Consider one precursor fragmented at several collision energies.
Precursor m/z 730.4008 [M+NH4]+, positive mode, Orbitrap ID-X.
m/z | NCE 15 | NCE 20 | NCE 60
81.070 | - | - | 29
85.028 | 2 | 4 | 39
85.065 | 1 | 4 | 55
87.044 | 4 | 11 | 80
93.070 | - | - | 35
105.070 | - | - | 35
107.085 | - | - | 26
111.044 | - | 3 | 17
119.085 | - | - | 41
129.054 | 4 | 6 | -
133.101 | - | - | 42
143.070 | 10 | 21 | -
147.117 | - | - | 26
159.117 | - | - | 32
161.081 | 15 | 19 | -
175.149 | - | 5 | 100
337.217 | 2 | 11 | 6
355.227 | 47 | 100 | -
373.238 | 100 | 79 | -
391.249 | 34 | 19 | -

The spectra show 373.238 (C23H33O4+) as the strongest signal at low energy, with 175.149 (C13H19+) taking its place at high energy.
1. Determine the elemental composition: C36H56O14
2. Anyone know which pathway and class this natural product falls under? Terpenoids / Steroids / Cardenolides
3. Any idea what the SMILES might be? COC1C(O)C(OC2CC(O)C3(C)C(CCC4C3CCC3(C)C(C5=CC(=O)OC5)CCC43O)C2)OC(C)C1OC1OC(CO)C(O)C(O)C1O
4. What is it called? Acobioside a
5. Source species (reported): Acokanthera oblongifolia
